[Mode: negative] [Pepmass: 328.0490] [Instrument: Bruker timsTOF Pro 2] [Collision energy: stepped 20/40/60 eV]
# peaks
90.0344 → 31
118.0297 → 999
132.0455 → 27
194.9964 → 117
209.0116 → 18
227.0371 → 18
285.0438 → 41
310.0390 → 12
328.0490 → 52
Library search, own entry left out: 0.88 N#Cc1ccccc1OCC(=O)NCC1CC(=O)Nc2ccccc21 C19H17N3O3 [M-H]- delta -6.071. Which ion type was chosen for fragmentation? [M-H]-. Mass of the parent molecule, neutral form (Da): 329.0567. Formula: C16H12ClN3O3. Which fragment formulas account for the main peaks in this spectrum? 285.0438 C15H10ClN2O2-; 194.9964 C8H4ClN2O2-; 118.0297 C7H4NO-; 90.0344 C6H4N-. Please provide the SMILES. C(Oc1ccccc1C#N)C(=O)Nc1cccc(Cl)c1C(N)=O.
